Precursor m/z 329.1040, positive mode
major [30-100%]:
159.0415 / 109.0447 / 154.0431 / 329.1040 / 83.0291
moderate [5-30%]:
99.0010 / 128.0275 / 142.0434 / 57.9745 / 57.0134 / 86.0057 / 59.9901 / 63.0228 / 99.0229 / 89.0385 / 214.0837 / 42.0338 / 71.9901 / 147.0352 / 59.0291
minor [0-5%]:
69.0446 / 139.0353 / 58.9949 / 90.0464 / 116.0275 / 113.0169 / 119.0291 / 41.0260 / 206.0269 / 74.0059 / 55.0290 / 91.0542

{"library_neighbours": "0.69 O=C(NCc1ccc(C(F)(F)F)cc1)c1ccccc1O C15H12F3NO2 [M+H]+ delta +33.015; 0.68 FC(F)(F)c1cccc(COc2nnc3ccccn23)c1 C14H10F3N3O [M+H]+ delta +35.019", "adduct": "[M+H]+", "formula": "C14H15F3N4S", "groups": "secondary amine, benzene ring, trifluoromethyl", "smiles": "Cc1nnc(N2CC(NCc3cccc(C(F)(F)F)c3)C2)s1", "instrument": "Orbitrap ID-X, MSn scans merged into one pseudo-MS2", "collision_energy": "stepped or merged NCE 20/30/40/60"}
